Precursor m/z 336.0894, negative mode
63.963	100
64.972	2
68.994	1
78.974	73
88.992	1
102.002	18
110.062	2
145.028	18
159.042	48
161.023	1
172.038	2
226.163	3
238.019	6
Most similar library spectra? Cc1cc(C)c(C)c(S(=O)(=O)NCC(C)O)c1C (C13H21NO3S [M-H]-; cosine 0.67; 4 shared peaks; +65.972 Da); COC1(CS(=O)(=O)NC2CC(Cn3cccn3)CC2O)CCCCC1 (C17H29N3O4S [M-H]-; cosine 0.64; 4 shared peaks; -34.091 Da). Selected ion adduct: [M-H]-. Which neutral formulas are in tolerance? C10H22Cl2FN3O4 (-1.4 ppm), C14H18F3NO3S (+2.2 ppm), C11H23Cl2F2N3S (+2.7 ppm), C12H17F6NOS (+9.4 ppm), C10H20ClF3N3O2P (+9.8 ppm); 79 CHNOPSFCl formulas within 10 ppm. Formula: C14H18F3NO3S. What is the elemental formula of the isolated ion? C14H17F3NO3S-. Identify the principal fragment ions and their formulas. 159.042 C8H6F3-, 145.028 C7H4F3-, 102.002 C3H4NOS-, 78.974 HNO2S-, 63.963 O2S-. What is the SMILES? O=S(=O)(Cc1cccc(C(F)(F)F)c1)NC1CCCCC1O. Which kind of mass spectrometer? Bruker timsTOF Pro 2. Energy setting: 60 eV. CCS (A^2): 171.9.
